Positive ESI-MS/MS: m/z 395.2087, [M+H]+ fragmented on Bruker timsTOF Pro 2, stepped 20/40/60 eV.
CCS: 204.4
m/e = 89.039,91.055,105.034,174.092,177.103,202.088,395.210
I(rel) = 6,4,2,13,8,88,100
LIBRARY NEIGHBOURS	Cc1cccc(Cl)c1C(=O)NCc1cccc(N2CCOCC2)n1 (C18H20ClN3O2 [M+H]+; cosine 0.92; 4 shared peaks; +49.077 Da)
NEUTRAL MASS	394.2005
CANDIDATE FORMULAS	C22H26N4O3 (+2.4 ppm), C14H30N6O5S (+4.0 ppm), C20H36Cl2O3 (-6.9 ppm); 71 CHNOPSFCl formulas within 10 ppm
FORMULA	C22H26N4O3
RDBE	12
NAME	N-{[6-(morpholin-4-yl)pyridin-2-yl]methyl}-4-[(2-oxopyrrolidin-1-yl)methyl]benzamide
SMILES	O=C(NCc1cccc(N2CCOCC2)n1)c1ccc(CN2CCCC2=O)cc1
